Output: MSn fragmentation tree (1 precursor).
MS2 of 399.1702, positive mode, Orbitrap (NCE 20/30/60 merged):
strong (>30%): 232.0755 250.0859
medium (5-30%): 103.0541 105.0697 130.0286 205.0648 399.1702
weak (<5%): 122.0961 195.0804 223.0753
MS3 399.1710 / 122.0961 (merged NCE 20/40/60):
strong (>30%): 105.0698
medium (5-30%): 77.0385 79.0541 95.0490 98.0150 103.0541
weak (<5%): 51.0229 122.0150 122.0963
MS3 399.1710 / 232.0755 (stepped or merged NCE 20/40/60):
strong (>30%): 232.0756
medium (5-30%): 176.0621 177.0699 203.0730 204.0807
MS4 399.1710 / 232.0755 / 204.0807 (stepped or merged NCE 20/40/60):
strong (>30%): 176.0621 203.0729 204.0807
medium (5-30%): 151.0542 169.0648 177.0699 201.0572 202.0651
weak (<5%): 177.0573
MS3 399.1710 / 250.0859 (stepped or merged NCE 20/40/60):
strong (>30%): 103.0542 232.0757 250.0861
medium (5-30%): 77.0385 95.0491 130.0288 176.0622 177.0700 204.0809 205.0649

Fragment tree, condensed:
C25H23N2O3+, minus C17H11NO3 gives C8H12N+
C25H23N2O3+, minus C9H13NO2 gives C16H10NO+, minus CO gives C15H10N+
C25H23N2O3+, minus C9H11NO gives C16H12NO2+
Adduct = [M+H]+
Formula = C25H22N2O3
Smiles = c1ccc(CC(C(=O)NCCc2ccccc2)N2C(=O)c3ccccc3C2=O)cc1
